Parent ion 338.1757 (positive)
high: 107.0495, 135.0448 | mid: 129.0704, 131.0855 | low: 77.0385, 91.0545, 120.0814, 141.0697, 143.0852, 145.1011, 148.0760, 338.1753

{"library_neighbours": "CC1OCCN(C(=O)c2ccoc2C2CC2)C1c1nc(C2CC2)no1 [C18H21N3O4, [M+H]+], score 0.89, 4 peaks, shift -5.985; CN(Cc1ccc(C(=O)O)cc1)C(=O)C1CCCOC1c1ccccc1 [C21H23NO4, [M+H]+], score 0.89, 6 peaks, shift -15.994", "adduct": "[M+H]+", "formula": "C21H23NO3", "precursor_ion": "C21H24NO3+", "fragments": "135.0448 C8H7O2+, 129.0704 C10H9+, 107.0495 C7H7O+", "smiles": "CN(Cc1ccc(C(=O)O)cc1)C(=O)CC1CCc2ccccc2C1", "instrument": "Bruker timsTOF Pro 2", "collision_energy": "40 eV", "ccs": "184.2"}
